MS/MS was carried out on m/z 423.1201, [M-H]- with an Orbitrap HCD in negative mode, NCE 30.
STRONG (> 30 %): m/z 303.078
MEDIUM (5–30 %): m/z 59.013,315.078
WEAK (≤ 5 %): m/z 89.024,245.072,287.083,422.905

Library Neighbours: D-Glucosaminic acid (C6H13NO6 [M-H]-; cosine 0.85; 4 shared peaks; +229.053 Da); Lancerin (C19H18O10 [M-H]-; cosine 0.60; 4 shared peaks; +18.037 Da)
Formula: C21H25ClO7
Precursor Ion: C21H24ClO7-
Fragments: 315.078 C18H16ClO3-; 303.078 C17H16ClO3-; 59.013 C2H3O2-
Diagnostic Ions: 59.013 = acetate or sugar cross-ring ion
Smiles: CCOc1ccc(Cc2cc(C3(O)OC(CO)C(O)C(O)C3O)ccc2Cl)cc1
Name: Dapagliflozin impurity
